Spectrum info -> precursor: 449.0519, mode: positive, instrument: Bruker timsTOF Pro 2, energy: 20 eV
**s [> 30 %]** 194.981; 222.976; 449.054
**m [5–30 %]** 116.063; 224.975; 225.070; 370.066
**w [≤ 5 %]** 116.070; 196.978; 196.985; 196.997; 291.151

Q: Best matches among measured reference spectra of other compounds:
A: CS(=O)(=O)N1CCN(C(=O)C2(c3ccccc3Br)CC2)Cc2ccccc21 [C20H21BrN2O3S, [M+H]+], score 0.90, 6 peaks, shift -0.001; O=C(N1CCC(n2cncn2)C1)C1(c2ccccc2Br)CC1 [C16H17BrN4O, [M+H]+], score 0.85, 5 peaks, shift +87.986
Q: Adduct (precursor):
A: [M+H]+
Q: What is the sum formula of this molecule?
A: C20H21BrN2O3S
Q: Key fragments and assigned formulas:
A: 370.066 C19H19BrN2O+; 222.976 C10H8BrO+; 194.981 C9H8Br+; 116.063 C9H8+
Q: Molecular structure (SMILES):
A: C1CN(C(=O)C2(c3cccc(Br)c3)CC2)Cc2ccccc2N1S(C)(=O)=O
